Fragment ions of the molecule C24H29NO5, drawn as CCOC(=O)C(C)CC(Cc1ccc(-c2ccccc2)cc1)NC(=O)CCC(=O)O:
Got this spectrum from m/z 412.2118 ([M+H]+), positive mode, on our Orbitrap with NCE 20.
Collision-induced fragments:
[mass=193.1010 intensity=4 assignment=C15H13+, mass=221.1324 intensity=3 assignment=C17H17+, mass=231.1166 intensity=2 assignment=C18H15+, mass=249.1271 intensity=4 assignment=C18H17O+, mass=266.1536 intensity=100 assignment=C18H20NO+, mass=295.1691 intensity=2 assignment=C20H23O2+, mass=320.1643 intensity=3 assignment=C21H22NO2+, mass=348.1592 intensity=9 assignment=C22H22NO3+]
